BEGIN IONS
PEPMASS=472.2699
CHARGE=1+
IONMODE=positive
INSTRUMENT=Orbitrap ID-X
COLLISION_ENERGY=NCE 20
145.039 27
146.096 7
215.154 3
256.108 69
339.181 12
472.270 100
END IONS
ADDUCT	[M+H]+
CANDIDATE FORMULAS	C28H33N5O2 (-1.7 ppm), C20H35ClFN9O (-2.3 ppm), C22H39Cl2N7 (-3.8 ppm), C17H39Cl2N9O2 (+4.8 ppm); 51 CHNOPSFCl formulas within 5 ppm
FORMULA	C28H33N5O2
FRAGMENTS	339.181 C19H23N4O2+; 256.108 C14H14N3O2+; 146.096 C10H12N+; 145.039 C8H5N2O+
SMILES	CC1Cc2ccccc2N1C1CCN(C(=O)C2CCCN(C(=O)c3ccc4[nH]ncc4c3)C2)CC1
